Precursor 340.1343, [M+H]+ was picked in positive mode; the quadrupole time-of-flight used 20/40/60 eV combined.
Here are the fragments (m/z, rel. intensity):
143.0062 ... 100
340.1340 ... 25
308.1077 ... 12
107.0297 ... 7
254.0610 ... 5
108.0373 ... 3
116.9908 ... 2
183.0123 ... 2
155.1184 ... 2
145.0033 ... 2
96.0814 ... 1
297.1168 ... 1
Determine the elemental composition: C15H19ClFN5O. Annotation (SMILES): COCC1CCCN(c2nnnn2Cc2ccc(F)c(Cl)c2)C1.
